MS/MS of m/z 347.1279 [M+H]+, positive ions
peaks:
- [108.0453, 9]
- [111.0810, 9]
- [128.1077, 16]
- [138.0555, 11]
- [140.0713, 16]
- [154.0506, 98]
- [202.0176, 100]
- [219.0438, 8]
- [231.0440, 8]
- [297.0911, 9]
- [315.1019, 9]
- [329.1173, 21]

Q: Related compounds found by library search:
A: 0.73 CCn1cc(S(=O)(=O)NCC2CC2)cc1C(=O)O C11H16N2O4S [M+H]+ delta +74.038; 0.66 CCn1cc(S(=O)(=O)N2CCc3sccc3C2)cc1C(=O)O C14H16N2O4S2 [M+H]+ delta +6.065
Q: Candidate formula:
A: C14H22N2O6S
Q: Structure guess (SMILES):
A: COC(=O)c1cc(S(=O)(=O)NCC2(CCO)CCOC2)cn1C
Q: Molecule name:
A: methyl 4-({[3-(2-hydroxyethyl)oxolan-3-yl]methyl}sulfamoyl)-1-methyl-1H-pyrrole-2-carboxylate
Q: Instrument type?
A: Bruker timsTOF Pro 2
Q: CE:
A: stepped 20/40/60 eV
Q: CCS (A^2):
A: 178.7
